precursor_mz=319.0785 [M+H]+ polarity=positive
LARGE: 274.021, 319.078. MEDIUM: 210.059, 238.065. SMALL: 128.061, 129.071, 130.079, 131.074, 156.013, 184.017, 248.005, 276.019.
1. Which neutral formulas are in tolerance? C12H18N2O4S2 (+1.3 ppm), C11H20ClFO5S (+2.6 ppm), C10H7FN10O2 (-7.9 ppm); 80 CHNOPSFCl formulas within 10 ppm
2. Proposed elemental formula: C12H18N2O4S2
3. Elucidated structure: C1(CNS(=O)(=O)c2ccc(S(=O)(=O)N(C)C)cc2)CC1
4. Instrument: Bruker timsTOF Pro 2
5. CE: 20 eV
6. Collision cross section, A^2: 177.2
